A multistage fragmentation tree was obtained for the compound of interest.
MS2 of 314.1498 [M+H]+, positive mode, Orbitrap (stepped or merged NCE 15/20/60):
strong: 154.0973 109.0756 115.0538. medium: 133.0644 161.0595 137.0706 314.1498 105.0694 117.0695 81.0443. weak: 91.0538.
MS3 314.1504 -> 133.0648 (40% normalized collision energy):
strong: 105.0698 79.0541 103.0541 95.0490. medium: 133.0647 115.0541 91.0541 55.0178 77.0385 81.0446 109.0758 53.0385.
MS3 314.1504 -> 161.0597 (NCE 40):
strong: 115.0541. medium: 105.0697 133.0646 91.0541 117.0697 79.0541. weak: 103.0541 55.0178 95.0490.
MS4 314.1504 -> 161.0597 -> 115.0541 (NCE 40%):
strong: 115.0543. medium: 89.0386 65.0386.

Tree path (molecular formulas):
C17H20N3O3+ -(C8H11N3O2)-> C9H9O+
C17H20N3O3+ -(C7H11N3O)-> C10H9O2+ -(CH2O2)-> C9H7+
- Formula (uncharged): C17H19N3O3
- Structure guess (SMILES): CCn1ccc(CC(=O)NC2CC(C(=O)O)c3ccccc32)n1
